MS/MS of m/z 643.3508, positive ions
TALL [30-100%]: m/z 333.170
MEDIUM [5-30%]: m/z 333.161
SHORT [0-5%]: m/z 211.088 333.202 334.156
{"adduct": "[2M+Na]+", "neutral_mass": "310.1794", "formula": "C18H22N4O", "groups": "amide; benzene ring", "name": "N-[(4,5-dicyclopropyl-4H-1,2,4-triazol-3-yl)methyl]-2-ethylbenzamide", "smiles": "CCc1ccccc1C(=O)NCc1nnc(C2CC2)n1C1CC1", "instrument": "Bruker timsTOF Pro 2", "collision_energy": "60 eV", "ccs": "257.8"}
